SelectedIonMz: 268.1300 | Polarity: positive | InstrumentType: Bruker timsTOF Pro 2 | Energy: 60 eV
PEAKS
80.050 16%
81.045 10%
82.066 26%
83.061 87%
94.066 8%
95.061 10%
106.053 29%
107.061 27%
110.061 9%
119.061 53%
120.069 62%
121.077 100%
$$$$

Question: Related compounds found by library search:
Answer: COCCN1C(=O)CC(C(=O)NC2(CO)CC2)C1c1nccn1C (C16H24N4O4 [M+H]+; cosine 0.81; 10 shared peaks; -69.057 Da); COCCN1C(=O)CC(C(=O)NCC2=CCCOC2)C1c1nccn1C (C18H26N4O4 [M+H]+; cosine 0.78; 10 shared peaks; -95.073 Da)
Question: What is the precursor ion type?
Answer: [M+H]+
Question: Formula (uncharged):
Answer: C12H17N3O4
Question: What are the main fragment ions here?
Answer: 121.077 C7H9N2+, 120.069 C7H8N2+, 119.061 C7H7N2+, 106.053 C6H6N2+, 83.061 C4H7N2+
Question: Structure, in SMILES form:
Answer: COCCN1C(=O)CC(C(=O)O)C1c1nccn1C
